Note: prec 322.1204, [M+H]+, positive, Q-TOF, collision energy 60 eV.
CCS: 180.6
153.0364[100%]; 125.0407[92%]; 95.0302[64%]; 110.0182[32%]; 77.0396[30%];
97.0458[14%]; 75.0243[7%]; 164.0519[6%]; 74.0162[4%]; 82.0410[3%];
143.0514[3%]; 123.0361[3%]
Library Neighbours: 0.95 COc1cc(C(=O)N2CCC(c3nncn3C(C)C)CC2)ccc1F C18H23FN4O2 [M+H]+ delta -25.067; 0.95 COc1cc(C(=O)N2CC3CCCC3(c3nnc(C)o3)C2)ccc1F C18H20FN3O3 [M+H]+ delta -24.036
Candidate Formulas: C15H16FN3O4 (+2.0 ppm), C13H18F3N3OS (+2.7 ppm), C10H19N5O5S (+7.6 ppm); 51 CHNOPSFCl formulas within 10 ppm
Formula: C15H16FN3O4
Fragments: 153.0364 C8H6FO2+, 125.0407 C7H6FO+, 97.0458 C6H6F+, 95.0302 C6H4F+
Smiles: c1cc(C(=O)Nc2cnn(C(C)(C)C(=O)O)c2)cc(OC)c1F
Name: 2-[4-(4-fluoro-3-methoxybenzamido)-1H-pyrazol-1-yl]-2-methylpropanoic acid
